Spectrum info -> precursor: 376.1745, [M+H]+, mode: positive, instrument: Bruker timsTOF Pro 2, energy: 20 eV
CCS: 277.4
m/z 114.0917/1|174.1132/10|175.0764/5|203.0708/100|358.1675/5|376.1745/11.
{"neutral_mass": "375.1682", "formula": "C20H25NO6", "fragments": "358.1675 C20H24NO5+, 203.0708 C12H11O3+, 174.1132 C8H16NO3+", "smiles": "O=C(O)CCN(C(=O)C1CC1c1ccc2c(c1)OCCO2)C1CCOCC1", "name": "3-{1-[2-(2,3-dihydro-1,4-benzodioxin-6-yl)cyclopropyl]-N-(oxan-4-yl)formamido}propanoic acid"}
